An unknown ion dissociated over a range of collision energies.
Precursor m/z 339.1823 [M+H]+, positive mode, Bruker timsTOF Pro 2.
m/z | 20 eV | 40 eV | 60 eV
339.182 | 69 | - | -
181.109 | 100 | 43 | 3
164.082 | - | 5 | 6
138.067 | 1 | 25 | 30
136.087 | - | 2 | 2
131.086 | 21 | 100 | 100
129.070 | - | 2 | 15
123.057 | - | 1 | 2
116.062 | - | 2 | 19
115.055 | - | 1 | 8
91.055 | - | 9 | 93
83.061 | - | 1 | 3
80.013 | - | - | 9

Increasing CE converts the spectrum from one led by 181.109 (C8H13N4O+) to one led by 131.086 (C10H11+).
Which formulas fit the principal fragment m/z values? 181.109 C8H13N4O+, 138.067 C6H8N3O+, 131.086 C10H11+, 129.070 C10H9+, 116.062 C9H8+, 91.055 C7H7+. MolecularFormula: C19H22N4O2. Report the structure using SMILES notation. O=C(C1CCCc2ccccc21)N1CCN(c2ccc(=O)[nH]n2)CC1.
